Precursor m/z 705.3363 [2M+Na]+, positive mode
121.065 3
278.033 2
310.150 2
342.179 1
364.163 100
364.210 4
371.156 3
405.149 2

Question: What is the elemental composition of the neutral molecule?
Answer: C19H23N3O3
Question: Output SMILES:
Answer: COCCn1nc(C(=O)N2CCCC2c2cccc(C)c2)ccc1=O
Question: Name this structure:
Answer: 2-(2-methoxyethyl)-6-[2-(3-methylphenyl)pyrrolidine-1-carbonyl]-2,3-dihydropyridazin-3-one
Question: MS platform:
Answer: Bruker timsTOF Pro 2
Question: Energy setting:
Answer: 60 eV
Question: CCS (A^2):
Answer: 260.9
